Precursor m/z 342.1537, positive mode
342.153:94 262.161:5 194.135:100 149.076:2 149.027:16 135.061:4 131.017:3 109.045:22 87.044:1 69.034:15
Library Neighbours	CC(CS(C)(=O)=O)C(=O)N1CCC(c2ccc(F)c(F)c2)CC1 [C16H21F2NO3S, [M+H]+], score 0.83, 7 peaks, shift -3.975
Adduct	[M+H]+
Candidate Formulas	C10H24N5O6P (0.0 ppm), C11H24ClN5O5 (-0.5 ppm), C17H24FNO3S (+1.0 ppm), C11H23N3O9 (+8.8 ppm); 44 CHNOPSFCl formulas within 10 ppm
Formula	C17H24FNO3S
Diagnostic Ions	109.045 = fluorobenzyl
Smiles	CC(CS(C)(=O)=O)C(=O)N1CCC(Cc2ccc(F)cc2)CC1
Instrument	Bruker timsTOF Pro 2
Collision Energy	20/40/60 eV combined
Ccs	182.7
